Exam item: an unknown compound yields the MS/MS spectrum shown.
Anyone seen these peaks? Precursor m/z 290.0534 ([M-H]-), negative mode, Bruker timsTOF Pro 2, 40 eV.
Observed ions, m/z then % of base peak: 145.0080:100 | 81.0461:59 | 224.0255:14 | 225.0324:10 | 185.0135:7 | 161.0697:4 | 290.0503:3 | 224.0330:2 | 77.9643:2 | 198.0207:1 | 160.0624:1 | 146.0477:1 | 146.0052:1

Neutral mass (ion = [M-H]-): 290.0534 + 1.0073 = 291.0607 Da.
46 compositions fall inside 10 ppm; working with C9H11F2N5O2S (+1.8 ppm; RDBE 6).
Working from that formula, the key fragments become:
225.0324 C7H7N5O2S-, loss of C2H3F2
224.0255 C7H6N5O2S-, loss of C2H4F2
145.0080 C4H5N2O2S-, loss of C5H5F2N3
81.0461 C4H5N2-, loss of C5H5F2N3O2S
These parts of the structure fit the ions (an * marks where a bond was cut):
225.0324 *n1ccc(NS(=O)(=O)c2cnn(C)c2)n1
224.0255 *n1ccc(NS(=O)(=O)c2cnn(C)c2)n1
145.0080 *S(=O)(=O)c1cnn(C)c1
81.0461 *c1cnn(C)c1
The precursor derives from N-[1-(2,2-difluoroethyl)-1H-pyrazol-3-yl]-1-methyl-1H-pyrazole-4-sulfonamide (C9H11F2N5O2S), SMILES Cn1cc(S(=O)(=O)Nc2ccn(CC(F)F)n2)cn1.
